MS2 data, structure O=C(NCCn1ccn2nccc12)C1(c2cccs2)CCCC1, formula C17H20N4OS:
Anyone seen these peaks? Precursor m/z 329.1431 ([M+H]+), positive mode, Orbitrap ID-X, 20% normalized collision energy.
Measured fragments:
"mz","relative abundance (%)"
"108.0555","29"
"151.0576","11"
"151.0978","6"
"222.0948","100"
"329.1429","73"
